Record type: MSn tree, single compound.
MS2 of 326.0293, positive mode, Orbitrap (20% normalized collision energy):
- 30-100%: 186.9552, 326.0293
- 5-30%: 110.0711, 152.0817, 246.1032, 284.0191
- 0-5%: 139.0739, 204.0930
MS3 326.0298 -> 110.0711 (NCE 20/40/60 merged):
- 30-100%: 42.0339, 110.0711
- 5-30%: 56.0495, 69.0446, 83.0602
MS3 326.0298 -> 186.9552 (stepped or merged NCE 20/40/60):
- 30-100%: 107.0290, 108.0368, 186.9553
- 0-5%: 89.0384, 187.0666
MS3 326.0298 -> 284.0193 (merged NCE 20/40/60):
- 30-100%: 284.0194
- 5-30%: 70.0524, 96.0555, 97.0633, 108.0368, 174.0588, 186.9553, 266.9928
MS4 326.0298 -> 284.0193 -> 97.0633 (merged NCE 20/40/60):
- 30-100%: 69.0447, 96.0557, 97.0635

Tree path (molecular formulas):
C13H14BrFN3O+ -(C8H6BrFO)-> C5H8N3+
C13H14BrFN3O+ -(C6H9N3O)-> C7H5BrF+
C13H14BrFN3O+ -(C2H2O)-> C11H12BrFN3+ -(C7H5BrF)-> C4H7N3+
Q: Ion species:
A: [M+H]+
Q: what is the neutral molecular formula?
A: C13H13BrFN3O
Q: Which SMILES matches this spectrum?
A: CC(=O)N(Cc1cc(F)ccc1Br)c1cnn(C)c1
